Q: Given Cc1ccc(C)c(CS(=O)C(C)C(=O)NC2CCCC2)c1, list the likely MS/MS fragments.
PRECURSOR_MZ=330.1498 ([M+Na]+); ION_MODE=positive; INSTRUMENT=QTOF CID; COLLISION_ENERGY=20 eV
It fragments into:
[106.0625 27]
[162.0903 65]
[163.0970 191]
[191.0516 60]
[211.0644 999]
[330.1508 306]
Collision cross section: 263.8
